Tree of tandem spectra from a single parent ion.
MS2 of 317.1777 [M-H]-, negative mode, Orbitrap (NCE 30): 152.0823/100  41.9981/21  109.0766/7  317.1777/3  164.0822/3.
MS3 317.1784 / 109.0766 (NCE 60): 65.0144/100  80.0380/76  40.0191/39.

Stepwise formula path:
C17H22FN4O-, minus C11H13FN2O gives C6H9N2-
FORMULA	C17H23FN4O
SMILES	CCCc1cc(C(=O)NCC(c2cccc(F)c2)N(C)C)n[nH]1
